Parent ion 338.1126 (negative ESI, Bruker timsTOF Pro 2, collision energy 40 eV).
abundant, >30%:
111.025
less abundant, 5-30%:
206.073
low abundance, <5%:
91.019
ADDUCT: [M-H]-
NEUTRAL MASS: 339.1195
FORMULA: C16H16F3N3O2
FRAGMENTS: 206.073 C10H9FN3O-, 111.025 C6H4FO-, 91.019 C6H3O-
SMILES: O=C(c1cc(C(F)F)[nH]n1)N1CCCC1COc1ccc(F)cc1
